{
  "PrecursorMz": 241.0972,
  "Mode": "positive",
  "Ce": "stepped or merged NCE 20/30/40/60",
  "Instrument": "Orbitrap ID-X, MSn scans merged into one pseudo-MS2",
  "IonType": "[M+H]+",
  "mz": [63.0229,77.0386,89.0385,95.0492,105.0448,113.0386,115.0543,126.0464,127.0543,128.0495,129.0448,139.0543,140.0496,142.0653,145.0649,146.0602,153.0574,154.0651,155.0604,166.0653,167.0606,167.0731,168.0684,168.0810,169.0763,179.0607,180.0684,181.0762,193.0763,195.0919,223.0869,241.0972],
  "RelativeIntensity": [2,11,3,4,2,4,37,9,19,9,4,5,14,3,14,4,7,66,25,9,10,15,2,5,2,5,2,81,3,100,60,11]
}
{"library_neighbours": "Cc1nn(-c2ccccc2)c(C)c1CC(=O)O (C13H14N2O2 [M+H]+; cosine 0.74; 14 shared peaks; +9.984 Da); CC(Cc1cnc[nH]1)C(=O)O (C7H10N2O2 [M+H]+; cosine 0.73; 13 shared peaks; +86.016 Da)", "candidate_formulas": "C14H12N2O2 (+0.2 ppm), C7H12N8S (-2.7 ppm), C11H16ClF3 (+2.8 ppm), C9H13ClN6 (+3.8 ppm), C11H13FN2O3 (-4.6 ppm); 9 CHNOPSFCl formulas within 5 ppm", "formula": "C14H12N2O2", "fragments": "223.0869 C14H11N2O+; 195.0919 C13H11N2+; 181.0762 C12H9N2+", "np_class": "Alkaloids > Tryptophan alkaloids > Carboline alkaloids", "smiles": "O=C(O)CCc1nccc2c1[nH]c1ccccc12", "name": "3-(9H-pyrido(3,4-b)indol-1-yl)propanoic acid"}
